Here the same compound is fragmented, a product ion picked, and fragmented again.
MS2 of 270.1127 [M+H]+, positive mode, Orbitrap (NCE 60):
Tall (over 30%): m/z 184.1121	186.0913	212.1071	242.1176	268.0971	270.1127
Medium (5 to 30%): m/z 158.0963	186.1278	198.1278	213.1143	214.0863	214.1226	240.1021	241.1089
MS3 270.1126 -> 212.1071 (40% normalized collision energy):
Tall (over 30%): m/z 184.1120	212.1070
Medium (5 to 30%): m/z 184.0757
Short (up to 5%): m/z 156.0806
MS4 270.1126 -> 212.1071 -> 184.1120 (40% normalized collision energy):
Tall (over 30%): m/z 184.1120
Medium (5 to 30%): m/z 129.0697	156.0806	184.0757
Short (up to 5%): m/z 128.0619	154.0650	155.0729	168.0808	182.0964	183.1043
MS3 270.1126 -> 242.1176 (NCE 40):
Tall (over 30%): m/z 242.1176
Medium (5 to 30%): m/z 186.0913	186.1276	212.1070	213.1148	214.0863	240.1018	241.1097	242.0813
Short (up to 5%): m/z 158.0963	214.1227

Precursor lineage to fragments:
C16H16NO3+ -(C2H2O2)-> C14H14NO+ -(CO)-> C13H14N+
C16H16NO3+ -(CO)-> C15H16NO2+
1. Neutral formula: C16H15NO3
2. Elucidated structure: O=Cc1cc2cc3c4c(c2oc1=O)CCCN4CCC3
